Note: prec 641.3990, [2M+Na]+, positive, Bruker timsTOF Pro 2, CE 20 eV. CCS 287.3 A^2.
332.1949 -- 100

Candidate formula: C16H27N3O3
Fragmentation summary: 332.1949 C16H27N3NaO3+
